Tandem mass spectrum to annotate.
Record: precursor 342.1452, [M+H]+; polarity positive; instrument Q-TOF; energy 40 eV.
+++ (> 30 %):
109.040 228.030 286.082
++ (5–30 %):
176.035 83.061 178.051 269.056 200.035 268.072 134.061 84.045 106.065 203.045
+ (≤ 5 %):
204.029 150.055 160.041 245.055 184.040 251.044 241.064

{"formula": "C18H19N3O4", "smiles": "Cc1nn(C(C)(C)C)cc1C(=O)Nc1ccc2oc(C(=O)O)cc2c1"}
